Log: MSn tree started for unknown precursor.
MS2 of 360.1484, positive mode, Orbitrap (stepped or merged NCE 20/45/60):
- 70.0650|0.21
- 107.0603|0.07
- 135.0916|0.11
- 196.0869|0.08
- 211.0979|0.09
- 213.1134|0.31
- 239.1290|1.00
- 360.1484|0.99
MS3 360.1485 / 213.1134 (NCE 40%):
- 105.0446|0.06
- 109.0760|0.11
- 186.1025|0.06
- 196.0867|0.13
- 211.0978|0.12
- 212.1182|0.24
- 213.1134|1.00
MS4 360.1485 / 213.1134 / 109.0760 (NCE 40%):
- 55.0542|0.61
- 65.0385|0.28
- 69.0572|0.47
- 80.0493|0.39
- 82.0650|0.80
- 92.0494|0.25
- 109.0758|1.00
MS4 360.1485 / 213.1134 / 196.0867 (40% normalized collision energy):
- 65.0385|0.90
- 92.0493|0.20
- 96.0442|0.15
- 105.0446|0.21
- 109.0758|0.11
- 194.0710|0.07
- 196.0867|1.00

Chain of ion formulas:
C17H22N5O2S+, minus C5H9NO2S gives C12H13N4+, minus H3N gives C12H10N3+
1. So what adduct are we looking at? [M+H]+
2. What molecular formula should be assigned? C17H21N5O2S
3. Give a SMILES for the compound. CS(=O)(=O)NC1CC(Nc2nc(-c3cccnc3)nc3c2CCC3)C1
